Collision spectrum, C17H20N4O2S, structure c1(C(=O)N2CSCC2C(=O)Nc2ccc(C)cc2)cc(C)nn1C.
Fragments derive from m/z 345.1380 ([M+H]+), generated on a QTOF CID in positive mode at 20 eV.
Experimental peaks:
mz|Relative intensity
123.0559|100
181.0433|4
210.0701|56
212.0664|3
238.0650|18
